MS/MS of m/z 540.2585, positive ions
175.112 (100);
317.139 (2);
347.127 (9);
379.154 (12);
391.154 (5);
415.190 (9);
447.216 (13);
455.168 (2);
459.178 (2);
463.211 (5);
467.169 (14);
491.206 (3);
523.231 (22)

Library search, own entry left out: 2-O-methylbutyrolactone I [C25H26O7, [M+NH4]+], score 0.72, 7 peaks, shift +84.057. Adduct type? [M+NH4]+. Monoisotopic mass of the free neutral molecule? 522.2254. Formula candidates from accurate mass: C30H34O8 (-1.3 ppm), C18H32ClF5N8O2 (-1.9 ppm), C21H41F2O8PS (+3.6 ppm), C18H31F5N6O6 (+4.1 ppm); 174 CHNOPSFCl formulas within 5 ppm. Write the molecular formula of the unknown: C30H34O8. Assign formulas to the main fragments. 523.231 C30H35O8+; 467.169 C26H27O8+; 175.112 C12H15O+. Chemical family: Benzenoids > Phenols > Benzenediols. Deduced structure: c1(CC=C(C)C)cc(C2=C(OC)C(=O)OC2(Cc2ccc(O)c(CC=C(C)C)c2)C(=O)OC)cc(O)c1O. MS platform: Orbitrap ID-X. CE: 15% (normalized).
